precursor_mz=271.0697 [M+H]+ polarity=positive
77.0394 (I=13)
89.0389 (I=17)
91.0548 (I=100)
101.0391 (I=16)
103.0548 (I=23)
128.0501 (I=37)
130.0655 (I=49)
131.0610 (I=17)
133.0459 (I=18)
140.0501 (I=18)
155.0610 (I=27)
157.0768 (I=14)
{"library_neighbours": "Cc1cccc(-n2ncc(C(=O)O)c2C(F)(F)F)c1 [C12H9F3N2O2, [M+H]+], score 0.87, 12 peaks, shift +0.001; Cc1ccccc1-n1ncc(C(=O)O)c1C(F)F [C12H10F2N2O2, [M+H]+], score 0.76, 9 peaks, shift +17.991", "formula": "C12H9F3N2O2", "smiles": "Cc1ccc(-n2ncc(C(=O)O)c2C(F)(F)F)cc1", "instrument": "Bruker timsTOF Pro 2", "collision_energy": "60 eV", "ccs": "152.3"}
